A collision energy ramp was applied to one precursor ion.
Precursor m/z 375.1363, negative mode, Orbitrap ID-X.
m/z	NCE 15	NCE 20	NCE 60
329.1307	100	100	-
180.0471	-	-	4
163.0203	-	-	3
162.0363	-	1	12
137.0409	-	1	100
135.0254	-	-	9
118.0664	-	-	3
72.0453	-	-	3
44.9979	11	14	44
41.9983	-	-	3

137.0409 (C8H6FO-) becomes the base peak at high energy, while 329.1307 (C18H18FN2O3-) holds that role at low energy.
1. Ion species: [M+HCOO]-
2. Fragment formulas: 329.1307 C18H18FN2O3-, 162.0363 C9H5FNO-, 137.0409 C8H6FO-
3. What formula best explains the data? C18H19FN2O3
4. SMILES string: O=C(NCC(CO)Cc1cccnc1)C1Cc2cc(F)ccc2O1
